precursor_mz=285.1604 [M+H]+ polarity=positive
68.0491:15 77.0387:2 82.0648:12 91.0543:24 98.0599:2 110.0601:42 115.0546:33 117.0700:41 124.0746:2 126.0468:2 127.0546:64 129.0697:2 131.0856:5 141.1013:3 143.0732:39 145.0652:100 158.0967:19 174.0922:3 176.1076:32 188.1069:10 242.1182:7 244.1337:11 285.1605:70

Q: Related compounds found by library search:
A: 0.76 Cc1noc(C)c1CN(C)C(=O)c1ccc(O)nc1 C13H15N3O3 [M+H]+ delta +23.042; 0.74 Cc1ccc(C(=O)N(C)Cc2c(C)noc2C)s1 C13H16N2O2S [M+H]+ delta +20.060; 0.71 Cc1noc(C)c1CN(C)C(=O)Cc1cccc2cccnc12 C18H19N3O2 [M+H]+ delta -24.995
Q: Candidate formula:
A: C17H20N2O2
Q: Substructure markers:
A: 91.0543 = benzyl/tropylium
Q: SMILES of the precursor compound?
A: Cc1noc(C)c1CN(C)C(=O)C1CC1c1ccccc1
Q: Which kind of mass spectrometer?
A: Bruker timsTOF Pro 2
Q: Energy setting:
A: 20/40/60 eV combined
Q: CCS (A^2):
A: 174.1
